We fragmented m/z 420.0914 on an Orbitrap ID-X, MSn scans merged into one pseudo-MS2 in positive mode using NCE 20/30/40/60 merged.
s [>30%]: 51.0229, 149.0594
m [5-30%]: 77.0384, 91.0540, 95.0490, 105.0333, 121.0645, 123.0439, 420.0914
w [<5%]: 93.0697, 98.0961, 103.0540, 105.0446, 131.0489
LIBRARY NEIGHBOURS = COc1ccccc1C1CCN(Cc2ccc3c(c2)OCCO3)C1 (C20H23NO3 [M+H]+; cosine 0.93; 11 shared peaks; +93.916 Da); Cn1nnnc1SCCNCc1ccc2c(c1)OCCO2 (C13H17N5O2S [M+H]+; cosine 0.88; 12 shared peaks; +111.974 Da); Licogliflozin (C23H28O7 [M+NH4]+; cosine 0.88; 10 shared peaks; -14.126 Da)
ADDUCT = [M+H]+
NEUTRAL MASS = 419.0845
FORMULA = C19H22BrN3O3
FRAGMENTS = 149.0594 C9H9O2+, 123.0439 C7H7O2+, 121.0645 C8H9O+, 105.0333 C7H5O+, 95.0490 C6H7O+, 91.0540 C7H7+, 77.0384 C6H5+, 51.0229 C4H3+
SMILES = Brc1cnc(OCC2CCCN(Cc3ccc4c(c3)OCCO4)C2)nc1
